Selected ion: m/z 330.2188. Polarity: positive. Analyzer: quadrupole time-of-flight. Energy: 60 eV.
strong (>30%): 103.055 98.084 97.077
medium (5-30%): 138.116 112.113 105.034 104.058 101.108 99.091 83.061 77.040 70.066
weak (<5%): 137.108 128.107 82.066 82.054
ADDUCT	[M+H]+
FORMULA	C19H27N3O2
GROUPS	alcohol; tertiary amine; benzene ring; piperazine
SMILES	c1ccc(-c2coc(CN3CCN(CC(C)(O)CC)CC3)n2)cc1
NAME	2-methyl-1-{4-[(4-phenyl-1,3-oxazol-2-yl)methyl]piperazin-1-yl}butan-2-ol
